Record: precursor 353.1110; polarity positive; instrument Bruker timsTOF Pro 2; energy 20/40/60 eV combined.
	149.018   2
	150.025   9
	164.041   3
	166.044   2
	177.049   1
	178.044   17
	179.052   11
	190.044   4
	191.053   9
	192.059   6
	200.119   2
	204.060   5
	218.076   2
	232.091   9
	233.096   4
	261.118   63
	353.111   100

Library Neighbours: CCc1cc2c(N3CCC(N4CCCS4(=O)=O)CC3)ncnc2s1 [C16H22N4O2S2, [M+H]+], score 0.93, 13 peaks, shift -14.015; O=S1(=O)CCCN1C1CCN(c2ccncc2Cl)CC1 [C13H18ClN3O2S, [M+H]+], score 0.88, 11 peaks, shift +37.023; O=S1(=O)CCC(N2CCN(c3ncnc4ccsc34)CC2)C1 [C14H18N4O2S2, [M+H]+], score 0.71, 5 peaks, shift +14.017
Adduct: [M+H]+
Formula: C15H20N4O2S2
Fragments: 261.118 C13H17N4S+; 232.091 C12H14N3S+; 204.060 C10H10N3S+; 192.059 C9H10N3S+; 190.044 C9H8N3S+; 178.044 C8H8N3S+; 150.025 C7H6N2S+
Rdbe: 8
Smiles: Cc1csc2ncnc(N3CCC(N4CCCS4(=O)=O)CC3)c12
